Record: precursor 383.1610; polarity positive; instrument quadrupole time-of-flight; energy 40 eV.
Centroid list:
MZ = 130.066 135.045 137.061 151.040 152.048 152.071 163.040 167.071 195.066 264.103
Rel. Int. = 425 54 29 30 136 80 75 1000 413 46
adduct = [M+H]+
formula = C21H22N2O5
smiles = COC(=O)C(NC(=O)CCc1c[nH]c2ccccc12)c1ccc(OC)c(O)c1
